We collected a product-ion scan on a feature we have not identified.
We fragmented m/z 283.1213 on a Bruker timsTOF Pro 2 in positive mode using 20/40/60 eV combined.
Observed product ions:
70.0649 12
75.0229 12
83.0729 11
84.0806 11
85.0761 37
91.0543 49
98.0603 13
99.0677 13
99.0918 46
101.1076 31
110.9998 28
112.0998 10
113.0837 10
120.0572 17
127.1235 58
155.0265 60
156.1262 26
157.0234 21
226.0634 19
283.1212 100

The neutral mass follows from [M+H]+ as 283.1213 - 1.0073 = 282.1140 Da.
Elemental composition C14H19ClN2O2 (+1.8 ppm, RDBE 6), picked from 28 formulas within 10 ppm.
Can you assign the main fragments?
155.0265 C8H8ClO+, loss of C6H12N2O
127.1235 C7H15N2+, loss of C7H5ClO2
110.9998 C6H4Cl+, loss of C8H16N2O2
101.1076 C5H13N2+, loss of C9H7ClO2
99.0918 C5H11N2+, loss of C9H9ClO2
91.0543 C7H7+, loss of C7H13ClN2O2
85.0761 C4H9N2+, loss of C10H11ClO2
Correct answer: CC1CN(C(=O)C(C)Oc2ccccc2Cl)CCN1 with formula C14H19ClN2O2
